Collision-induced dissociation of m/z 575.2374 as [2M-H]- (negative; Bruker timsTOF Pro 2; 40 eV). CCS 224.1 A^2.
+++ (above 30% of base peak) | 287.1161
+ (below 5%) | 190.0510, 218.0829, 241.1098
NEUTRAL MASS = 288.1222
FORMULA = C14H16N4O3
PRECURSOR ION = C28H31N8O6-
SMILES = CC(C(=O)Nc1cccc(CCC(=O)O)c1)n1cncn1
NAME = 3-{3-[2-(1H-1,2,4-triazol-1-yl)propanamido]phenyl}propanoic acid
